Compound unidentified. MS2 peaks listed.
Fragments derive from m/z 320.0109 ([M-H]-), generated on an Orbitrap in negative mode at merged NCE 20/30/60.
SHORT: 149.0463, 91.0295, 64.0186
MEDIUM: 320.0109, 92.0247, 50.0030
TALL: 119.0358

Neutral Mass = 321.0184
Precursor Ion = C13H8Cl2N5O-
Fragments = 149.0463 C6H5N4O-, 119.0358 C5H3N4-
Formula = C13H9Cl2N5O
Rdbe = 11
Groups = amide; benzene ring; aryl chloride
Smiles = O=C(NCc1ccc(Cl)cc1Cl)c1ccc2nncn2n1
